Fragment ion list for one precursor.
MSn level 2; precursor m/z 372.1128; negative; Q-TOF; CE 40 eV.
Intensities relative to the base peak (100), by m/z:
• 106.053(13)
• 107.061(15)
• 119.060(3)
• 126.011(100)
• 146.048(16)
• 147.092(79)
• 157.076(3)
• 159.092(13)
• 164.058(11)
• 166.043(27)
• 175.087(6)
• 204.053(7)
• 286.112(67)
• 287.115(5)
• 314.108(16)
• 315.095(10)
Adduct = [M-H]-
Neutral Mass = 373.1193
Precursor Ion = C19H19ClN3O3-
Fragments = 286.112 C16H17ClN3-; 147.092 C9H11N2-; 126.011 C6H5ClN-
Formula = C19H20ClN3O3
Rdbe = 11
Groups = amide; lactam; alcohol; aniline nitrogen; benzene ring; aryl chloride
Smiles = N(c1cccc(NC(=O)CO)c1)C1CCCN(c2ccccc2Cl)C1=O
